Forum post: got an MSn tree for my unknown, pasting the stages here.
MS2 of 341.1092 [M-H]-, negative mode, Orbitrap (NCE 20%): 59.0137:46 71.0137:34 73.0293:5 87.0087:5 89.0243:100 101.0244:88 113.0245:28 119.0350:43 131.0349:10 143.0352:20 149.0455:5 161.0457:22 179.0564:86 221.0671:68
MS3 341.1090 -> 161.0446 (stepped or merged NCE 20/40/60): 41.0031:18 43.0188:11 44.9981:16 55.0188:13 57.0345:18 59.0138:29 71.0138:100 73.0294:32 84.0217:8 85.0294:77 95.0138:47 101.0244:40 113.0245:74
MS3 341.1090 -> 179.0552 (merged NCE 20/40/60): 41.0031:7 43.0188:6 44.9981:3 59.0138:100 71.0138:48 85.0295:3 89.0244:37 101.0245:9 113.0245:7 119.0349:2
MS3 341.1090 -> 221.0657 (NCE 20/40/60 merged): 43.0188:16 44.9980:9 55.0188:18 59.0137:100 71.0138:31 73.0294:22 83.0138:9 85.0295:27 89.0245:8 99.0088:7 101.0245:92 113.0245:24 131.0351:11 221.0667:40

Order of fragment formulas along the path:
C12H21O11- -(C6H12O6)-> C6H9O5-
C12H21O11- -(C6H10O5)-> C6H11O6-
C12H21O11- -(C4H8O4)-> C8H13O7-
What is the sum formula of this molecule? C12H22O11
Identify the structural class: Organic oxygen compounds / Organooxygen compounds
Proposed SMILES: OCC1OC(OCC2OC(O)(CO)C(O)C2O)C(O)C(O)C1O
